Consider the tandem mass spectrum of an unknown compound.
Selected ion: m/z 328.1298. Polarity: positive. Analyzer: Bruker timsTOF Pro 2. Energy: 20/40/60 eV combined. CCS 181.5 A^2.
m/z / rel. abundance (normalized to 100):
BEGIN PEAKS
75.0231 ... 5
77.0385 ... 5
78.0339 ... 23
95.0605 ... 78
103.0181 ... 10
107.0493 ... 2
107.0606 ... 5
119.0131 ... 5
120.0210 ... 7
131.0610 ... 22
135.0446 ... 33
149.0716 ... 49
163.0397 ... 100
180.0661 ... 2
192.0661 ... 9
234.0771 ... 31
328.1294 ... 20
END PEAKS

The [M+H]+ assignment implies a neutral mass of 328.1298 - 1.0073 = 327.1225 Da.
Entry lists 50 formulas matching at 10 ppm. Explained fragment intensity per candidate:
C10H17N9O2S -0.2 ppm, 100%
C14H18FN3O5 -1.6 ppm, 100%
C17H17N3O4 +1.9 ppm, 100%
Coverage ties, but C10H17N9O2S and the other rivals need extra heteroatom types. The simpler C17H17N3O4 is right (+1.9 ppm; RDBE 11).
Breaking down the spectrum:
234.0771 C12H12NO4+, loss of C5H6N2
163.0397 C9H7O3+, loss of C8H11N3O
149.0716 C8H9N2O+, loss of C9H9NO3
135.0446 C8H7O2+, loss of C9H11N3O2
95.0605 C5H7N2+, loss of C12H11NO4
Which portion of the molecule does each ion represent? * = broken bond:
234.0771 *C(=O)CCNC(=O)c1cccc(C(=O)OC)c1
163.0397 *C(=O)c1cccc(C(=O)OC)c1
149.0716 *CCC(=O)Nc1ccccn1
135.0446 *c1cccc(C(=O)OC)c1
Formula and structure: C17H17N3O4; COC(=O)c1cccc(C(=O)NCCC(=O)Nc2ccccn2)c1
